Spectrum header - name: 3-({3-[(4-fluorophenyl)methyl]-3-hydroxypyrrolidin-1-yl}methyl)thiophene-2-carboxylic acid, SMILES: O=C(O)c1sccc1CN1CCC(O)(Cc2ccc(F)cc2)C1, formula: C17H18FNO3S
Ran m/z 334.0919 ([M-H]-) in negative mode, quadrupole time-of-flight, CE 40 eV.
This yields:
<mz>82.0289 97.0109 109.0454</mz>
<h>104 20 999</h>
<label>"C4H4NO-" "C5H5S-" "C7H6F-"</label>
